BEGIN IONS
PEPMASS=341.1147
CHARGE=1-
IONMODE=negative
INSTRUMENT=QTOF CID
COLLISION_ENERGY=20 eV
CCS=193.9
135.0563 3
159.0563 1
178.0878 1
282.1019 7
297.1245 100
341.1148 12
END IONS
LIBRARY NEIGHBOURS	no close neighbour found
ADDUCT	[M-H]-
FORMULA	C18H18N2O5
PRECURSOR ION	C18H17N2O5-
FRAGMENTS	297.1245 C17H17N2O3-; 282.1019 C16H14N2O3-
RDBE	11
SMILES	O=C(NC1COc2c(cccc2OC)C1)c1ccc(C(=O)O)c(C)n1
